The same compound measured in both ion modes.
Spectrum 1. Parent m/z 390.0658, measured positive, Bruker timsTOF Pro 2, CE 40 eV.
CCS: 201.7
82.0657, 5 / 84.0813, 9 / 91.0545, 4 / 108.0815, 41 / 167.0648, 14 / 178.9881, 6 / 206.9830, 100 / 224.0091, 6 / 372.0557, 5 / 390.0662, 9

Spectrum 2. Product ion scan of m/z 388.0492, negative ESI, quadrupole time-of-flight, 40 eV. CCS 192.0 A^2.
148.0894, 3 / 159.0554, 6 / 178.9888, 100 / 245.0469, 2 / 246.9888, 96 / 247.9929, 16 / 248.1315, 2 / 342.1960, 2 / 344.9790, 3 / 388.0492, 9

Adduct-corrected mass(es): 389.0585 from 390.0658 as [M+H]+, 389.0565 from 388.0492 as [M-H]-.
1. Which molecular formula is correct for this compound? C16H15ClF3N3OS
2. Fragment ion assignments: from the [M-H]- precursor, 178.9888 C7H3ClF3-
3. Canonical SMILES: c1cc(Cl)c(C(=O)Nc2ncc(C3CCNCC3)s2)cc1C(F)(F)F
